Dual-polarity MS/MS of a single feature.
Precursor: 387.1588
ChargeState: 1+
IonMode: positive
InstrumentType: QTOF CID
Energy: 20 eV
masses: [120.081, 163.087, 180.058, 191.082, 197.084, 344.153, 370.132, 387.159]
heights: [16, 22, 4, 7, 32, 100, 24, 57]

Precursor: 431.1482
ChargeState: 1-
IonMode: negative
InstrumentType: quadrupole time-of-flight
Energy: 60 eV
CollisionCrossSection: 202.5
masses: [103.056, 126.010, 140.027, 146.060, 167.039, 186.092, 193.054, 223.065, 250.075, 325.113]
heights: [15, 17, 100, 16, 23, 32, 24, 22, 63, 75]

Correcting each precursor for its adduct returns 386.1515 from 387.1588 as [M+H]+, 386.1500 from 431.1482 as [M+HCOO]-.
Q: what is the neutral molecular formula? C20H23ClN4O2
Can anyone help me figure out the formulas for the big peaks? from the [M+H]+ precursor, 370.132 C20H21ClN3O2+, 344.153 C19H23ClN3O+, 197.084 C10H14ClN2+, 163.087 C9H11N2O+, 120.081 C8H10N+
SMILES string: NC(=O)NC(Cc1ccccc1)C(=O)NC1CCN(c2ccc(Cl)cc2)C1
